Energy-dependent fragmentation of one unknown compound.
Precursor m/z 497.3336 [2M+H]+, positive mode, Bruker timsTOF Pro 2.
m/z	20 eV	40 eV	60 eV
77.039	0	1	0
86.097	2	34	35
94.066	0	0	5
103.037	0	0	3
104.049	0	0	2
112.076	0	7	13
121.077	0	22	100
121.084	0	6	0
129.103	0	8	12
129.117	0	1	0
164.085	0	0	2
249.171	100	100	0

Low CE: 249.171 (C13H21N4O+) most intense. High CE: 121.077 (C7H9N2+) most intense.
{"formula": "C13H20N4O", "smiles": "CC1CCCN1C(=O)NC1CCc2cn[nH]c2C1", "name": "2-methyl-N-(4,5,6,7-tetrahydro-1H-indazol-6-yl)pyrrolidine-1-carboxamide"}
